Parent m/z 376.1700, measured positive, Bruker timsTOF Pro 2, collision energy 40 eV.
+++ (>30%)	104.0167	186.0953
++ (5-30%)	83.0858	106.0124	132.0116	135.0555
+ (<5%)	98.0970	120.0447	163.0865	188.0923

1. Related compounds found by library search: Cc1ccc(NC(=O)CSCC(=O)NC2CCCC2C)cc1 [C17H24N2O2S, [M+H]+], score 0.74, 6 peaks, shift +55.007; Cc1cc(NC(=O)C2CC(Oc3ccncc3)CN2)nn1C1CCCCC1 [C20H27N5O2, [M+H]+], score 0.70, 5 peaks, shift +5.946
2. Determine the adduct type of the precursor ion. [M+H]+
3. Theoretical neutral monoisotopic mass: 375.1617
4. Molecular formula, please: C19H25N3O3S
5. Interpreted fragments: 186.0953 C9H16NOS+, 135.0555 C7H7N2O+, 104.0167 C3H6NOS+, 83.0858 C6H11+
6. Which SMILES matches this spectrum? CCOc1ccccc1-c1noc(CSCC(=O)NC2CCCCC2)n1
